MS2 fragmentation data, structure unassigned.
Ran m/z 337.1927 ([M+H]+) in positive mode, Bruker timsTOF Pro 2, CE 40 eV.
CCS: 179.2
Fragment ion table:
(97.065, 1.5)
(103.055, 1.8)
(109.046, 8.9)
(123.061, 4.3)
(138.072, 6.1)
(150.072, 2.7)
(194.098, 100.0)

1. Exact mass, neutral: 336.1849
2. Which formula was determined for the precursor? C18H26FN2O3+
3. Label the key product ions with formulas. 194.098 C11H13FNO+; 138.072 C8H9FN+; 109.046 C7H6F+
4. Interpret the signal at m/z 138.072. C8H9FN+
5. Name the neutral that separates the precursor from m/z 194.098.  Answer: C7H13NO2
6. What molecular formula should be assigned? C18H25FN2O3
7. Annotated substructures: amide; tertiary amine; benzene ring; morpholine; aryl fluoride
8. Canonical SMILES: O=C(NCCC1CCCO1)C(c1cccc(F)c1)N1CCOCC1
